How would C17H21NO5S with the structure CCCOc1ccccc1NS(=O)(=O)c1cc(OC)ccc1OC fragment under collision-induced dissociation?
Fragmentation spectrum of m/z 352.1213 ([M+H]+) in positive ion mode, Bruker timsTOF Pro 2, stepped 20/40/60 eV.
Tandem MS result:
strong (>30%): 109.053 [C6H7NO+] 151.100 [C9H13NO+]
medium (5-30%): 80.050 [C5H6N+] 95.050 [C6H7O+] 108.045 [C6H6NO+] 150.092 [C9H12NO+]
weak (<5%): 138.069 [C8H10O2+] 166.087 214.054 [C9H12NO3S+] 352.121 [C17H22NO5S+]
